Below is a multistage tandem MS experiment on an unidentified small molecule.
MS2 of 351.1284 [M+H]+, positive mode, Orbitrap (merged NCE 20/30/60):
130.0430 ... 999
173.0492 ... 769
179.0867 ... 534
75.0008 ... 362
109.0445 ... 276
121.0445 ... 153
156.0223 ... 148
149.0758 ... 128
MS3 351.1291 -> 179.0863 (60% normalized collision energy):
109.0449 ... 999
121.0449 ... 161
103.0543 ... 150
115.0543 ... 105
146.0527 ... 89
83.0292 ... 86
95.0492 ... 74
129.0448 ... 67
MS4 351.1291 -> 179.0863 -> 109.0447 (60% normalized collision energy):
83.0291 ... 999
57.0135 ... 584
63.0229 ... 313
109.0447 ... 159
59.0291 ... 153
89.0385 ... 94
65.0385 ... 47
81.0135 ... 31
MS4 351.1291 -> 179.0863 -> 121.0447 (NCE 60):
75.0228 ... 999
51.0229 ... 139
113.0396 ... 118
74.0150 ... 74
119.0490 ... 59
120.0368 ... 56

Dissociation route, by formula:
C16H20FN4O2S+ -(C5H8N4OS)-> C11H12FO+ -(C4H6O)-> C7H6F+
C16H20FN4O2S+ -(C5H8N4OS)-> C11H12FO+ -(C3H6O)-> C8H6F+
- Which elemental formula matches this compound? C16H19FN4O2S
- Propose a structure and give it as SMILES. CCc1nnc(NC(=O)NC2(c3ccc(F)cc3)CCOCC2)s1
